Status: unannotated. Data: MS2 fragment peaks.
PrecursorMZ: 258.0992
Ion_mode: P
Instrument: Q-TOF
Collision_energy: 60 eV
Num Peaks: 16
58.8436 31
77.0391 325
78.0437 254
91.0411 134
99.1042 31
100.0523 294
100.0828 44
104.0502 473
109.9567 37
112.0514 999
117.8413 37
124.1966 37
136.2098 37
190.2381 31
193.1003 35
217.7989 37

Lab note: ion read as [M+H]+, so M = 258.0992 - 1.0073 = 257.0919 Da.
Formula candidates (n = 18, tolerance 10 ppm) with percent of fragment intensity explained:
C9H12FN5O3 -1.9 ppm, 89%
C12H11N5O2 +2.5 ppm, 87%
C10H16N3O3P -3.9 ppm, 89%
C11H16ClN3O2 -4.6 ppm, 89%
Rather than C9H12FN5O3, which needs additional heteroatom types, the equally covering C12H11N5O2 is selected (+2.5 ppm, RDBE 10).
What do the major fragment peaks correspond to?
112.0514 C4H6N3O+, loss of C8H6N2O
100.0523 C3H6N3O+, loss of C9H6N2O
77.0391 C6H5+, loss of C6H7N5O2; phenyl
Formula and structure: C12H11N5O2; Cn1cnn(Cc2nc(-c3ccccc3)no2)c1=O
